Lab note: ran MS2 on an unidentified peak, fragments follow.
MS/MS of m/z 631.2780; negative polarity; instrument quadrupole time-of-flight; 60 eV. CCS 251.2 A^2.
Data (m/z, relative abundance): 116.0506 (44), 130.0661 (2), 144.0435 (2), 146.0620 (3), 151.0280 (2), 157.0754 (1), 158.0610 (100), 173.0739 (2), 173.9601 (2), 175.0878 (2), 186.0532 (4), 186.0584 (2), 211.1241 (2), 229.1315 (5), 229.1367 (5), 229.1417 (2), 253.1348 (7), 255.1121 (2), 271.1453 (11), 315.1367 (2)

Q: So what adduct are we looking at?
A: [2M-H]-
Q: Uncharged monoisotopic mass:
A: 316.1423
Q: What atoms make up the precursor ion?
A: C34H39N4O8-
Q: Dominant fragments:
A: 271.1453 C16H19N2O2-; 158.0610 C10H8NO-; 116.0506 C8H6N-
Q: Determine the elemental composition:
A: C17H20N2O4
Q: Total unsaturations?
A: 9
Q: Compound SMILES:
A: CC(=O)N1c2ccccc2CC1C(=O)N(CC(=O)O)CC1CC1
Q: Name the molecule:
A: 2-{1-[(2S)-1-acetyl-2,3-dihydro-1H-indol-2-yl]-N-(cyclopropylmethyl)formamido}acetic acid
